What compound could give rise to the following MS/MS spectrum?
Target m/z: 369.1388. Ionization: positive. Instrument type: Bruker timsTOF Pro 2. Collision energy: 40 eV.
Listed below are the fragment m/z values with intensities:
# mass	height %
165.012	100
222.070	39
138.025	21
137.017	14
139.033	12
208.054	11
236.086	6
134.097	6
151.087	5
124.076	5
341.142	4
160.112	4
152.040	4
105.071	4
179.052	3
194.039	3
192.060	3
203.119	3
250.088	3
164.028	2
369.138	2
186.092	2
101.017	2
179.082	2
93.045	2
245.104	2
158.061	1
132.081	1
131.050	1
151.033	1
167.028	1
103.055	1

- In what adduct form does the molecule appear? [M+H]+
- Formula: C19H20N4O2S
- Structure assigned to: 3-benzyl-4-{3-methylimidazo[2,1-b][1,3]thiazole-2-carbonyl}-1,4-diazepan-2-one
- 2D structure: Cc1c(C(=O)N2CCCNC(=O)C2Cc2ccccc2)sc2nccn12
